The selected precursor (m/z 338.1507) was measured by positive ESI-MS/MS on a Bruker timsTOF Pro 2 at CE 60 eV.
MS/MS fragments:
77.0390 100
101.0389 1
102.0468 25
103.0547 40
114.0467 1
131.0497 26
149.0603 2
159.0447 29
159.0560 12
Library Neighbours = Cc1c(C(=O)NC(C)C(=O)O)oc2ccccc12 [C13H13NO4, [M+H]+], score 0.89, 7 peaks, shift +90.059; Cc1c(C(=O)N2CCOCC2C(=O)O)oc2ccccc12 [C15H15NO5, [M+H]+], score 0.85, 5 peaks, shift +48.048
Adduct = [M+H]+
Candidate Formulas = C19H19N3O3 (+2.3 ppm), C18H24ClNO3 (-3.1 ppm), C9H17F6N7 (-4.6 ppm), C10H24N7O2PS (-4.6 ppm), C9H23N9OS2 (-9.7 ppm); 49 CHNOPSFCl formulas within 10 ppm
Formula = C19H19N3O3
Smiles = Cc1nnc(C23CCC2CCN3C(=O)c2cccc(C#CCO)c2)o1
